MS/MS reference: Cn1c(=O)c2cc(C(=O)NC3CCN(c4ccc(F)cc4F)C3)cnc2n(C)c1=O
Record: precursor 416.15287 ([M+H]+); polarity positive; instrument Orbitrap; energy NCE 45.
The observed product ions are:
+ (below 5%) at m/z 190.06085 [C9H8N3O2+].
++ (5-30%) at m/z 120.05531,161.03427 [C8H5N2O2+],182.07764 [C10H10F2N+].
+++ (above 30% of base peak) at m/z 218.05623 [C10H8N3O3+].
